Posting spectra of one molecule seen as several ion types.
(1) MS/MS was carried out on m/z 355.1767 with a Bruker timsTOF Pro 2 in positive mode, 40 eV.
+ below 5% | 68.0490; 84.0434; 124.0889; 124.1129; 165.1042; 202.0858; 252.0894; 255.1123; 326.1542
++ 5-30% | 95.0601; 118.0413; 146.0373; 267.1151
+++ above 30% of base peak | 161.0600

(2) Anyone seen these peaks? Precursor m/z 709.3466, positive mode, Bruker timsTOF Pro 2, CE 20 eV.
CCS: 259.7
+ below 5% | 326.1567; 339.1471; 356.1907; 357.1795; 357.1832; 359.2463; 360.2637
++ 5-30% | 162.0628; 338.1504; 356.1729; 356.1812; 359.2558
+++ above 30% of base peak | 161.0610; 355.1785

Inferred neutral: 354.1694 from 355.1767 as [M+H]+; 354.1697 from 709.3466 as [2M+H]+
- Predicted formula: C19H22N4O3
- Assign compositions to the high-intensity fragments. from the [M+H]+ precursor, 267.1151 C16H15N2O2+, 161.0600 C10H9O2+, 146.0373 C7H4N3O+, 118.0413 C6H4N3+, 95.0601 C5H7N2+
- SMILES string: c1c(CNC2CCC(=O)NC2c2cnn(C)c2)oc2ccc(OC)cc12
- Name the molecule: (5R,6S)-5-{[(5-methoxy-1-benzofuran-2-yl)methyl]amino}-6-(1-methyl-1H-pyrazol-4-yl)piperidin-2-one
